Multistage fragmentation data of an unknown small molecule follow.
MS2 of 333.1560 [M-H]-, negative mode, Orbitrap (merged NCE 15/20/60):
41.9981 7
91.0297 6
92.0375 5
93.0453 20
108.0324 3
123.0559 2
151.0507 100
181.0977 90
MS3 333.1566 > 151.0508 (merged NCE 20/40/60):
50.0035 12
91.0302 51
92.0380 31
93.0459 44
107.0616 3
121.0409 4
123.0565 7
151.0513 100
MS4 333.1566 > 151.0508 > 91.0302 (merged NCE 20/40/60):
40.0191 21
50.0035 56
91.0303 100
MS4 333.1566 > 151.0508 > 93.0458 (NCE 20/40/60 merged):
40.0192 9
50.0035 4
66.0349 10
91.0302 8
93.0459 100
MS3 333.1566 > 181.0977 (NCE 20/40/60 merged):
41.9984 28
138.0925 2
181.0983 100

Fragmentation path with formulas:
C16H21N4O4- -(C9H14N2O2)-> C7H7N2O2- -(C2H4O2)-> C5H3N2-
C16H21N4O4- -(C9H14N2O2)-> C7H7N2O2- -(C2H2O2)-> C5H5N2-
C16H21N4O4- -(C7H8N2O2)-> C9H13N2O2-
Formula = C16H22N4O4
Smiles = COC(=O)c1cccc(NC(=O)CNC2(C(N)=O)CCCCC2)n1
